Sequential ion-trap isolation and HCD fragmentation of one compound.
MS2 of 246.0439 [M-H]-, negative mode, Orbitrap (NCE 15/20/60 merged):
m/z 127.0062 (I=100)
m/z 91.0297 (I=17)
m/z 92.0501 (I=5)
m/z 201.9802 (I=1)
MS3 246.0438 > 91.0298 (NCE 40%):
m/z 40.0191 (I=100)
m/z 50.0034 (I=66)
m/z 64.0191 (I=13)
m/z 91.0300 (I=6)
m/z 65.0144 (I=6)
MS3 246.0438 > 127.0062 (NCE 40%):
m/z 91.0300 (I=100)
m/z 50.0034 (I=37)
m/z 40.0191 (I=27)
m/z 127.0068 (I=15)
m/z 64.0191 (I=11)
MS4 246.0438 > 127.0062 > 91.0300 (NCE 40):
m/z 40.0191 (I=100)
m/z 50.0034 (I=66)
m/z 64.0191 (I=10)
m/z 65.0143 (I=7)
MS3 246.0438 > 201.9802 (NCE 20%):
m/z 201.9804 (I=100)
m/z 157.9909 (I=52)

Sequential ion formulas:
C12H9ClN3O- -(C7H6ClNO)-> C5H3N2-
C12H9ClN3O- -(C7H5NO)-> C5H4ClN2- -(ClH)-> C5H3N2-
C12H9ClN3O- -(C3H8)-> C9HClN3O-
formula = C12H10ClN3O
name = Forchlorfenuron
smiles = O=C(Nc1ccccc1)Nc1ccnc(Cl)c1
